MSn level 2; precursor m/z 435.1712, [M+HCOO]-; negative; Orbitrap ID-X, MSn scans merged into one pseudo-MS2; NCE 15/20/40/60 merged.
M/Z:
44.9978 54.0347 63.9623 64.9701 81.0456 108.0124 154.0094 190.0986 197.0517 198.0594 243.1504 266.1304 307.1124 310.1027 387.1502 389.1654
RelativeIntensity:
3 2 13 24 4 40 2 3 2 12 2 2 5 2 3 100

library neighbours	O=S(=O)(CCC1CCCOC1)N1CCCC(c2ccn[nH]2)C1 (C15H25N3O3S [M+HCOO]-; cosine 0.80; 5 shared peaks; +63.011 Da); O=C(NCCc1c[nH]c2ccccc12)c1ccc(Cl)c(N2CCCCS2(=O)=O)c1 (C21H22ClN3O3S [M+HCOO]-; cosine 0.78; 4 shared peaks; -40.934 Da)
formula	C19H26N4O3S
fragments	389.1654 C19H25N4O3S-, 198.0594 C9H12NO2S-, 108.0124 C2H6NO2S-, 64.9701 HO2S-, 63.9623 O2S-
smiles	CCNS(=O)(=O)c1ccc(C)c(C(=O)N2CCCCC2c2ccnn2C)c1
